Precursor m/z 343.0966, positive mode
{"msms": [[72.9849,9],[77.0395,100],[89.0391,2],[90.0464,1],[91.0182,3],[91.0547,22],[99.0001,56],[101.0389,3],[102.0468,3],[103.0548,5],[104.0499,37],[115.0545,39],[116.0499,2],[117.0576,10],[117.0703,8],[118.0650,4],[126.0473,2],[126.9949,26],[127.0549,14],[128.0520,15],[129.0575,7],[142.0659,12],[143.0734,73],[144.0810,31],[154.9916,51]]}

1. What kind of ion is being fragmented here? [M+H]+
2. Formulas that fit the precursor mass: C17H15ClN4O2 (+2.8 ppm), C12H20F2N2O3S2 (+2.9 ppm), C23H15FS (+4.3 ppm), C14H18F4O3S (-5.7 ppm); 101 CHNOPSFCl formulas within 10 ppm
3. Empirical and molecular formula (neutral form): C17H15ClN4O2
4. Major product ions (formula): 154.9916 C7H4ClO2+, 126.9949 C6H4ClO+, 117.0576 C8H7N+, 99.0001 C5H4Cl+, 77.0395 C6H5+
5. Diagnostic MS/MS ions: 77.0395 = phenyl
6. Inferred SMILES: CC(NC(=O)c1ccc(O)c(Cl)c1)c1cn(-c2ccccc2)nn1
7. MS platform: Bruker timsTOF Pro 2
8. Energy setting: 60 eV
9. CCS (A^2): 184.7
